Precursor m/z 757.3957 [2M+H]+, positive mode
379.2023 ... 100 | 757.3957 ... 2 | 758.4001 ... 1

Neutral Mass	378.1943
Formula	C23H26N2O3
Fragments	379.2023 C23H27N2O3+
Instrument	Bruker timsTOF Pro 2
Collision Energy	20 eV
Ccs	268.1
